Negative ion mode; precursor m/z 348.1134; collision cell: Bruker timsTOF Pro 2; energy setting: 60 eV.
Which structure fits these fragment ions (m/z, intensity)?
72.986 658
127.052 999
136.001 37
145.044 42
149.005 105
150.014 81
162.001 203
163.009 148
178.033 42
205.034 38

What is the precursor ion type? [M-H]-
Molecule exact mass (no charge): 349.1209
Assign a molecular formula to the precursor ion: C15H18N5O3S-
Formula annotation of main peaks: 163.009 C6H3N4S-; 127.052 C5H7N2O2-
Suggest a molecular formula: C15H19N5O3S
Suggested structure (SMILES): CCNC(=O)CNC(=O)Nc1nnc(Cc2ccc(OC)cc2)s1
